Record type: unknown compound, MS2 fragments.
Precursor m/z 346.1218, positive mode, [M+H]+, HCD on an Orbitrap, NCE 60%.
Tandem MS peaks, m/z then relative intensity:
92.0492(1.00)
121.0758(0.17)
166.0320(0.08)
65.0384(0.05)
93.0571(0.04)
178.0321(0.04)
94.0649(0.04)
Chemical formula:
C17H19N3O3S
What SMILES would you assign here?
COC(=O)c1c(NC(=O)CNCc2cccnc2)sc2c1CCC2
